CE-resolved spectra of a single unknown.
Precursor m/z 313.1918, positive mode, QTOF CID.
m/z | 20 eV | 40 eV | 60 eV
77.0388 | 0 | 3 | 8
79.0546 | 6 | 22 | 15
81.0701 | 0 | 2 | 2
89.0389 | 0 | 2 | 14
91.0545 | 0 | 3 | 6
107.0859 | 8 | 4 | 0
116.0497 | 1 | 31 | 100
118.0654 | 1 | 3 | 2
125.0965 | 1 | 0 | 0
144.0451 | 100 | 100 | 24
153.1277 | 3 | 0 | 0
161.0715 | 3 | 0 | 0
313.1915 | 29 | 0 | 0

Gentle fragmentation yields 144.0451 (C9H6NO+) as the main ion, while stronger fragmentation makes 116.0497 (C8H6N+) the main ion.
Q: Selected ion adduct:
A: [M+H]+
Q: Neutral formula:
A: C19H24N2O2
Q: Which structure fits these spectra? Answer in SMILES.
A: CCOC1CC(NC(=O)c2ccc3cc[nH]c3c2)C12CCCC2
Q: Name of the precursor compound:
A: N-{3-ethoxyspiro[3.4]octan-1-yl}-1H-indole-6-carboxamide
